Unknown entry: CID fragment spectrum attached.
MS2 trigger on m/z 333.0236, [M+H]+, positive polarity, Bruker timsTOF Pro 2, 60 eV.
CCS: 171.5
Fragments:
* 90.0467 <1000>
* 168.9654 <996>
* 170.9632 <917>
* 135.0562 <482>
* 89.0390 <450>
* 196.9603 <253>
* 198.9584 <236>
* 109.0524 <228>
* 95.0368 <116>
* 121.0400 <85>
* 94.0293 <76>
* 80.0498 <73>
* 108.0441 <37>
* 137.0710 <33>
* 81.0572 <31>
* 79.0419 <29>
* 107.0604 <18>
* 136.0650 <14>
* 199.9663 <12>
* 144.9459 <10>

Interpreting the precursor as [M+H]+ gives M = 333.0236 - 1.0073, i.e. 332.0163 Da.
Allowing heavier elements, C15H13BrN2O2 fits at +0.9 ppm (RDBE 10).
Explaining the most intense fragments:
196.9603 C8H6BrO+, loss of C7H8N2O
168.9654 C7H6Br+, loss of C8H8N2O2
135.0562 C7H7N2O+, loss of C8H7BrO
109.0524 C6H7NO+, loss of C9H7BrNO
95.0368 C5H5NO+, loss of C10H9BrNO
90.0467 C7H6+, loss of C8H8BrN2O2
89.0390 C7H5+, loss of C8H9BrN2O2
The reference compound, Cc1cc(Br)cc(C(=O)N2CCOc3ccncc32)c1, has the formula C15H13BrN2O2.
